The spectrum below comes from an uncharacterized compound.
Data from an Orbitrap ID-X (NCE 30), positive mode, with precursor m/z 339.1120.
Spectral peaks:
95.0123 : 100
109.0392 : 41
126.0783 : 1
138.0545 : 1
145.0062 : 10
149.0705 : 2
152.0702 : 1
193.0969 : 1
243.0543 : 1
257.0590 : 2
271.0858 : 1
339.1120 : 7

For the [M+H]+ case the neutral comes to 339.1120 - 1.0073 = 338.1047 Da.
40 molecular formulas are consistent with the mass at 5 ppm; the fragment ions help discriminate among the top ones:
C14H18N4O4S -0.5 ppm, 100%
C12H20FN2O6P +1.2 ppm, 100%
C9H19ClN8O2S +2.1 ppm, 100%
Parsimony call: C14H18N4O4S (-0.5 ppm, RDBE 8) beats C12H20FN2O6P, which covers the fragments equally but needs more heteroatom kinds.
Here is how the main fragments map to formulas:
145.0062 C4H5N2O2S+, loss of C10H14N2O2
95.0123 C5H3O2+, loss of C9H16N4O2S
Pieces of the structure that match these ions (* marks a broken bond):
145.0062 *S(=O)(=O)c1cnn(C)c1
95.0123 *C(=O)c1ccco1
Identified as Cn1cc(S(=O)(=O)N2CCCN(C(=O)c3ccco3)CC2)cn1 (molecular formula C14H18N4O4S).
